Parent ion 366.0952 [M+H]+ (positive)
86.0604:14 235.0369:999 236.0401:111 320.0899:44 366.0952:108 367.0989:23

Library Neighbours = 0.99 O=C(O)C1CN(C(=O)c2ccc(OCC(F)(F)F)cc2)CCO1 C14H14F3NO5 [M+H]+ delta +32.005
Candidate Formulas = C18H14F3NO4 (+1.2 ppm), C8H12F5N7O4 (+2.3 ppm), C8H15F4N7O3S (-3.8 ppm), C14H21FNO5PS (+4.7 ppm); 120 CHNOPSFCl formulas within 10 ppm
Formula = C18H14F3NO4
Smiles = C1(C(=O)O)CN(C(=O)c2ccc(-c3cc(F)c(F)c(F)c3)cc2)CCO1
Instrument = Bruker timsTOF Pro 2
Collision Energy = 20 eV
Ccs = 184.3
